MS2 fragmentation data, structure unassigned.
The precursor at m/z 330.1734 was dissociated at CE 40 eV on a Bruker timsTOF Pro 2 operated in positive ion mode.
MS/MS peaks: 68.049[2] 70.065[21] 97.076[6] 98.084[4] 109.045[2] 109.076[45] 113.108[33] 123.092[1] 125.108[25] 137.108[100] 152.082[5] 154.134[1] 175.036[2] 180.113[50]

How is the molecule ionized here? [M+H]+. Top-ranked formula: C17H20FN5O. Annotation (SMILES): CCn1nc(C)c(CNC(=O)NCc2cc(C#N)ccc2F)c1C. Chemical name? 1-[(5-cyano-2-fluorophenyl)methyl]-3-[(1-ethyl-3,5-dimethyl-1H-pyrazol-4-yl)methyl]urea.
